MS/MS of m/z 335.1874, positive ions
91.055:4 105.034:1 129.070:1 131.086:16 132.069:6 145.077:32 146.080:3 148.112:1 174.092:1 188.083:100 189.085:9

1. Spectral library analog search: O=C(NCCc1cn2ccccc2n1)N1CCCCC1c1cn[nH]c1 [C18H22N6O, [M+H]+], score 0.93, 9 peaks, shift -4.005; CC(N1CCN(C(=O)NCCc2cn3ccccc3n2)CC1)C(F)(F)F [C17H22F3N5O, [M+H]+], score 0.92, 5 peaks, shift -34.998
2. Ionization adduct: [M+H]+
3. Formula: C20H22N4O
4. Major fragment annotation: 188.083 C10H10N3O+; 145.077 C9H9N2+; 132.069 C8H8N2+; 131.086 C10H11+; 91.055 C7H7+
5. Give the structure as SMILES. c1ccccc1C1CCCN1C(=O)NCCc1cn2ccccc2n1
6. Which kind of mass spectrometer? Bruker timsTOF Pro 2
7. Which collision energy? 40 eV
8. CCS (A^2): 182.1
